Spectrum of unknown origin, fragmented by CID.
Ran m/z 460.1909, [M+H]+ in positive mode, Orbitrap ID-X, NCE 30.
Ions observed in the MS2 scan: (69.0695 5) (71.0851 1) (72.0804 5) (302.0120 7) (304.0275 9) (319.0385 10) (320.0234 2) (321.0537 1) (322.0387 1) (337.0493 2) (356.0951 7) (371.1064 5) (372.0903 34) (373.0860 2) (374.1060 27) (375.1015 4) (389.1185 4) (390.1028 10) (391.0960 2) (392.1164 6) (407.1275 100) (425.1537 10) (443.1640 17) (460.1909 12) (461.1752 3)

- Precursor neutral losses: H3N (ammonia) to 443.1640
- Deduce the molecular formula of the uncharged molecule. C23H29N3O5S
- Which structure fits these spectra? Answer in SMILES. CC(C)CCOc1ccc(S(=O)(=O)Nc2ccc(C(=O)N3CCCC3)cc2)cc1C(N)=O
